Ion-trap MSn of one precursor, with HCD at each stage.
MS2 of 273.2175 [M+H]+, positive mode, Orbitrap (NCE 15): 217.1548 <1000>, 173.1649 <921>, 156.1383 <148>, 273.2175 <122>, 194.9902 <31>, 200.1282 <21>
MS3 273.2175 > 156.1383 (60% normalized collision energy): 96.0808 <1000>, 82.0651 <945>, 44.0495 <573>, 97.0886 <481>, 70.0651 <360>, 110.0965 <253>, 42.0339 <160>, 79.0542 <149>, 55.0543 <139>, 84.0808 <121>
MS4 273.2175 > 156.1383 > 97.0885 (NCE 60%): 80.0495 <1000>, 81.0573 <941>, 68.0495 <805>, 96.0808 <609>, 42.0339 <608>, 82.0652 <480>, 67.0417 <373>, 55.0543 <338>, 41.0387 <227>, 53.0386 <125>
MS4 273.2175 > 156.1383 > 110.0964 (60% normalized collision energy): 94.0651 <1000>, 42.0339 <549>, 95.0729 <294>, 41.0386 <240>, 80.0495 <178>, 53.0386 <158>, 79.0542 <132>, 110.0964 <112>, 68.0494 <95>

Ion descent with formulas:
C14H29N2O3+ -(C5H11NO2)-> C9H18NO+ -(C3H7O)-> C6H11N+
C14H29N2O3+ -(C5H11NO2)-> C9H18NO+ -(C2H6O)-> C7H12N+
Which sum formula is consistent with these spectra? C14H28N2O3. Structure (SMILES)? CN(C(=O)OC(C)(C)C)C(CN)CC1CCCOC1.
